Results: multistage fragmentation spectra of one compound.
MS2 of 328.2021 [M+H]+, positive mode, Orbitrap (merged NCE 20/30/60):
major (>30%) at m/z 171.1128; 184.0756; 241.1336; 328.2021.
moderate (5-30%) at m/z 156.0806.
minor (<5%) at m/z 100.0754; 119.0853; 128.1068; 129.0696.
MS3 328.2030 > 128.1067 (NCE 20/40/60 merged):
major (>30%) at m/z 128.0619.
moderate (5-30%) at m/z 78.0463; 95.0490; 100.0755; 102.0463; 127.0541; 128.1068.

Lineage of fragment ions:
C19H26N3O2+ -(C12H12N2O)-> C7H14NO+
Determine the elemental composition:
C19H25N3O2
Give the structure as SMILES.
Cn1cc(-c2ccccc2)cc1C(=O)NCCCN1CCOCC1
State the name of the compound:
1-METHYL-N-[3-(MORPHOLIN-4-YL)PROPYL]-4-PHENYL-1H-PYRROLE-2-CARBOXAMIDE
